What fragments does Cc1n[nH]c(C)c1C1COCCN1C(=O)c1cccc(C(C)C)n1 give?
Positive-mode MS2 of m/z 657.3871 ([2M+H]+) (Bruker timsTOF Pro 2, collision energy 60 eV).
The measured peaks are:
(93.0705,0.04); (120.0810,0.10); (139.0882,0.10); (147.0925,0.06); (191.1190,1.00)
